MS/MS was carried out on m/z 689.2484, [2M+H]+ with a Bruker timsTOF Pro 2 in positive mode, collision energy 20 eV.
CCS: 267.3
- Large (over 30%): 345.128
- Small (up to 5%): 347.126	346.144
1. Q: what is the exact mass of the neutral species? 344.1195
2. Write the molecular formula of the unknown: C18H20N2O3S
